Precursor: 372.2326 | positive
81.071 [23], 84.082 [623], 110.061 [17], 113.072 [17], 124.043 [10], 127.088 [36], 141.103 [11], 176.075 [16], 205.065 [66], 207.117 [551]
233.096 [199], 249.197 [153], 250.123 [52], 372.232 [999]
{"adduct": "[M+H]+", "candidate_formulas": "C18H33N3O3S (+2.9 ppm), C21H29F4N (+4.6 ppm), C18H30FN3O4 (+8.9 ppm); 37 CHNOPSFCl formulas within 10 ppm", "formula": "C18H33N3O3S", "fragments": "249.197 C15H25N2O+; 127.088 C6H11N2O+; 84.082 C5H10N+", "rdbe": "4", "smiles": "CCS(=O)(=O)N(C)C1CCN(C(=O)NCC2(C3CCC3)CCC2)CC1", "name": "N-({[1,1'-bi(cyclobutane)]-1-yl}methyl)-4-(N-methylethanesulfonamido)piperidine-1-carboxamide", "instrument": "Bruker timsTOF Pro 2", "collision_energy": "20/40/60 eV combined", "ccs": "185.9"}
